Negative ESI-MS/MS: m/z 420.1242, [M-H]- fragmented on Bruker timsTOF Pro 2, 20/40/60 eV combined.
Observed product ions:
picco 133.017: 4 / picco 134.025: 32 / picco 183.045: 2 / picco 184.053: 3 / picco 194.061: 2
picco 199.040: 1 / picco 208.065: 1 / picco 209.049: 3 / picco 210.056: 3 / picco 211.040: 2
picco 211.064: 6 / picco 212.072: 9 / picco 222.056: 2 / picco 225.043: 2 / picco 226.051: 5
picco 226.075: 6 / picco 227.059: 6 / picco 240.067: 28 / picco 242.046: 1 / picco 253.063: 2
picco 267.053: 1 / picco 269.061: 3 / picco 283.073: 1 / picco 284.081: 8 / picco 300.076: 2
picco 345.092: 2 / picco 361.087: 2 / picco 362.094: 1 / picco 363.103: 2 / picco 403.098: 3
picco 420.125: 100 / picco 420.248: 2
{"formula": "C19H23N3O6S", "smiles": "CCN(CC)S(=O)(=O)c1ccc(O)c(NC(=O)c2cccc(OCC(N)=O)c2)c1"}
